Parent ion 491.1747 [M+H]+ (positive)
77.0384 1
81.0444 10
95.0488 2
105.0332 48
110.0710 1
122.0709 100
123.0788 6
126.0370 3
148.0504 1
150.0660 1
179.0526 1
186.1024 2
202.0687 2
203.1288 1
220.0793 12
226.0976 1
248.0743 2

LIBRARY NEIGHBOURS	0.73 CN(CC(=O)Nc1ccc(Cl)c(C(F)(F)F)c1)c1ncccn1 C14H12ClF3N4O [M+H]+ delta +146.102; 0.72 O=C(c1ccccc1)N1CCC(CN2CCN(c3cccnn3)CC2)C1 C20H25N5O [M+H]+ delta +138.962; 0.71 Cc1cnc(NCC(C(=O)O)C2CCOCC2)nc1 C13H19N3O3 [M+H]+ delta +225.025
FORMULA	C26H26N4O4S
FRAGMENTS	220.0793 C12H14NOS+, 123.0788 C6H9N3+, 122.0709 C6H8N3+, 105.0332 C7H5O+
DIAGNOSTIC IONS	105.0332 = benzoyl
CLASS	Benzenoids > Benzene and substituted derivatives > Benzoic acids and derivatives
SMILES	O(CCC(SC(=O)c1ccccc1)=C(C)N(C=O)Cc1cnc(C)nc1N)C(=O)c1ccccc1
NAME	Bentiamine
INSTRUMENT	Orbitrap ID-X
COLLISION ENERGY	NCE 45%
